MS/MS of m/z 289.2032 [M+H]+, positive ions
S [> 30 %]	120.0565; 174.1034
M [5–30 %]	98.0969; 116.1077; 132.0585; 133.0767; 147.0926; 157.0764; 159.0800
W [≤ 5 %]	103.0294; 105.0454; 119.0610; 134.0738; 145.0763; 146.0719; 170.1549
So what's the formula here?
C16H24N4O
For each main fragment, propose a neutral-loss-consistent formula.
174.1034 C10H12N3+, 157.0764 C10H9N2+, 147.0926 C9H11N2+, 120.0565 C6H6N3+, 116.1077 C6H14NO+, 98.0969 C6H12N+
Known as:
2-{[2-(2,6-dimethylmorpholin-4-yl)-2-methylpropyl]amino}pyridine-3-carbonitrile
Which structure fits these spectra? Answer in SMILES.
CC1CN(C(C)(C)CNc2ncccc2C#N)CC(C)O1
MS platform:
Bruker timsTOF Pro 2
Which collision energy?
40 eV
Collision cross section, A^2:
170.0
